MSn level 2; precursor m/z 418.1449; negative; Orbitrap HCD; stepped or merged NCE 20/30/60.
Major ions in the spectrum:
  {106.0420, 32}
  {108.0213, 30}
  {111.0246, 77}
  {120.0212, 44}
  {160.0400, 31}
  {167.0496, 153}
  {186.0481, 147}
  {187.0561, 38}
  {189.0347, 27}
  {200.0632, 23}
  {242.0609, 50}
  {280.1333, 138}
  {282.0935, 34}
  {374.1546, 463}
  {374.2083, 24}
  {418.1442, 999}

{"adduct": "[M-H]-", "precursor_ion": "C25H21FNO4-", "fragments": "374.1546 C24H21FNO2-; 280.1333 C18H18NO2-; 167.0496 C12H7O-", "neutral_losses": "CO2 (carbon dioxide) to 374.1546", "formula": "C25H22FNO4", "groups": "carboxylic acid; amide; benzene ring; aryl fluoride", "smiles": "O=C(O)c1ccc(CN(CC2CC2)C(=O)c2ccc(Oc3ccccc3F)cc2)cc1"}
